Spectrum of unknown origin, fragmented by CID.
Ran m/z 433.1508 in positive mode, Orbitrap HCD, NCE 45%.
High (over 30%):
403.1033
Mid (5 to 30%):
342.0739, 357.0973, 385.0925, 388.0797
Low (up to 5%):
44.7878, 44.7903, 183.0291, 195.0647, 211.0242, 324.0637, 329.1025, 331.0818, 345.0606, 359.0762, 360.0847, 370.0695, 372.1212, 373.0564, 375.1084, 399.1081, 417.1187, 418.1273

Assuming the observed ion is [M+H]+, M is 433.1508 - 1.0073 = 432.1435 Da.
Candidate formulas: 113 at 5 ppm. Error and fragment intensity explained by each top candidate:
C23H28O4S2 +1.4 ppm, 75%
C11H20F4N10O2S +1.8 ppm, 75%
C22H24O9 +3.5 ppm, 88%
On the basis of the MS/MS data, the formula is C22H24O9 (+3.5 ppm; 11 rings and double bonds).
Which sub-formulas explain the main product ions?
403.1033 C20H19O9+, loss of C2H6
385.0925 C20H17O8+, loss of C2H8O
375.1084 C19H19O8+, loss of C3H6O
357.0973 C19H17O7+, loss of C3H8O2
The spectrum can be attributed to Hibiscetin heptamethyl ether, C22H24O9, COc1cc(-c2oc3c(OC)c(OC)cc(OC)c3c(=O)c2OC)cc(OC)c1OC.
Likely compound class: Flavonoids / O-methylated flavonoids
Most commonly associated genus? Murraya
